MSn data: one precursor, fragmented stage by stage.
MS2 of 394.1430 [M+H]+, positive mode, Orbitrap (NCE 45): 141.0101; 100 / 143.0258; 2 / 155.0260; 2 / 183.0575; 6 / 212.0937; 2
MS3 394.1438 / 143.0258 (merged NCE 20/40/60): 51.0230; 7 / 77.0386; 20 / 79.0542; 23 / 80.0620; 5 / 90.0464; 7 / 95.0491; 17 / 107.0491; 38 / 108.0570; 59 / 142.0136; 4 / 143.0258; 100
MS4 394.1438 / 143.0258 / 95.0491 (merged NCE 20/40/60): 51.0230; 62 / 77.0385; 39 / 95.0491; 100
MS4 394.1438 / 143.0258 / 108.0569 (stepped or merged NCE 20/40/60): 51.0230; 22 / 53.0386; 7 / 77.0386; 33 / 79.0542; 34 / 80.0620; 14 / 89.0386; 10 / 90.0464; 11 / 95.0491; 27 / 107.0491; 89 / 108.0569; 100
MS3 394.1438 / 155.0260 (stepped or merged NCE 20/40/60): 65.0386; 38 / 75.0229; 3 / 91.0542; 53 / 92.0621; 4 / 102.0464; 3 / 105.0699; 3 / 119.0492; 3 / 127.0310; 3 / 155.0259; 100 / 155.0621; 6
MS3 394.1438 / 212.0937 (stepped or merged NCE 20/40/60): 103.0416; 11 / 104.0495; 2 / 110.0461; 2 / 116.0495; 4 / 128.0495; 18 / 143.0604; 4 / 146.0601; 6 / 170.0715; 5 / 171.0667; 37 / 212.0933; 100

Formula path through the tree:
C21H21ClN5O+, minus C14H13N5 gives C7H8ClO+, minus CHCl gives C6H7O+
C21H21ClN5O+, minus C14H13N5 gives C7H8ClO+, minus Cl gives C7H8O+
C21H21ClN5O+, minus C13H13N5 gives C8H8ClO+
C21H21ClN5O+, minus C10H11ClO gives C11H10N5+
formula: C21H20ClN5O
smiles: c1(-c2ccccc2)cc(NCc2ccc(Cl)cc2OC(C)C)n2ncnc2n1
